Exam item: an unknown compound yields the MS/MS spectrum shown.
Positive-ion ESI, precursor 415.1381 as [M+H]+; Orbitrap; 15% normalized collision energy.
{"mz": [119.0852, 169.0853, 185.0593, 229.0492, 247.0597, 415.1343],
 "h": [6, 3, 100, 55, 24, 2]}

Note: [M+H]+ assumed; M = 415.1381 - 1.0073 = 414.1308 Da.
102 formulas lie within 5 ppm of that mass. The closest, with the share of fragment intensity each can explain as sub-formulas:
C16H23FN6O2S2 +0.1 ppm, 98%
C16H23N4O7P +0.9 ppm, 100%
C20H24F2O5S -1.0 ppm, 100%
C22H22O8 -1.6 ppm, 100%
Equal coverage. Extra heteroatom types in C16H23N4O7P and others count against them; C22H22O8 stands (-1.6 ppm, RDBE 12).
Fragment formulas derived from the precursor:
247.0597 C13H11O5+, loss of C9H12O3
229.0492 C13H9O4+, loss of C9H14O4
185.0593 C12H9O2+, loss of C10H14O6
169.0853 C9H13O3+, loss of C13H10O5
For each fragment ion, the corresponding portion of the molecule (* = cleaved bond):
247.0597 *C1c2cc3c(cc2C(O)C2COC(=O)C12)OCO3
229.0492 *C1c2cc3c(cc2C(*)C2C(=O)OCC12)OCO3
169.0853 *c1cc(OC)c(OC)c(OC)c1
Verdict: (-)-epipodophyllotoxin, formula C22H22O8, SMILES COc1cc(C2c3cc4c(cc3C(O)C3COC(=O)C23)OCO4)cc(OC)c1OC.
